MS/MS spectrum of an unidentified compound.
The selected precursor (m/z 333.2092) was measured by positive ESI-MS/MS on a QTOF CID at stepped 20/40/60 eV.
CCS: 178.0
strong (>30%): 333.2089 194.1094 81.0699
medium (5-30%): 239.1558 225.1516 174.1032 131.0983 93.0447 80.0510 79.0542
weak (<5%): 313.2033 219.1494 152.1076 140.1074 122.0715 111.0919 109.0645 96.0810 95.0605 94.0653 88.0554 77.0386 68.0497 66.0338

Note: [M+H]+ assumed; M = 333.2092 - 1.0073 = 332.2019 Da.
Taking C18H25FN4O from the 21 candidates at 10 ppm (+2.1 ppm error, RDBE 8).
Explained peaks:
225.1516 C11H18FN4+, loss of C7H8O
194.1094 C10H13FN3+, loss of C8H13NO
93.0447 C5H5N2+, loss of C13H21FN2O
81.0699 C6H9+, loss of C12H17FN4O
79.0542 C6H7+, loss of C12H19FN4O
Bond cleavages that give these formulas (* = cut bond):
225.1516 *N(C)CC1CC(F)CN1Cc1cncnc1
194.1094 *CC1CC(F)CN1Cc1cncnc1
93.0447 *Cc1cncnc1
81.0699 *C1CC=CCC1
Candidate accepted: CN(CC1CC(F)CN1Cc1cncnc1)C(=O)C1CC=CCC1, C18H25FN4O.
